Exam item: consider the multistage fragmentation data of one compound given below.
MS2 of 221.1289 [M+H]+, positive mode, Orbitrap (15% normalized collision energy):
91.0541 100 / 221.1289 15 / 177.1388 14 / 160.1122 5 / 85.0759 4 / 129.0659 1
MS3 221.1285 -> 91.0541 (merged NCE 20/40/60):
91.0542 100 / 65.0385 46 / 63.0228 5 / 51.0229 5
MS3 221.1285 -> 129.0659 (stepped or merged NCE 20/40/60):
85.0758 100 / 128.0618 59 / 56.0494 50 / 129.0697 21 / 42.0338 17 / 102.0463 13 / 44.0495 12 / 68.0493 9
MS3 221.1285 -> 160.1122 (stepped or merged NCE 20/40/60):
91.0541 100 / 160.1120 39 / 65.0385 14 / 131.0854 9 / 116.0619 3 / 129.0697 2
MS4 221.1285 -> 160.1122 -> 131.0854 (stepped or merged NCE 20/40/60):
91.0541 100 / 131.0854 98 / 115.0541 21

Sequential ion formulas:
C12H17N2O2+ -(C5H10N2O2)-> C7H7+
C12H17N2O2+ -(C7H8)-> C5H9N2O2+
C12H17N2O2+ -(CH3NO2)-> C11H14N+ -(CH3N)-> C10H11+
FORMULA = C12H16N2O2
SMILES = NC1CCN(C(=O)OCc2ccccc2)C1
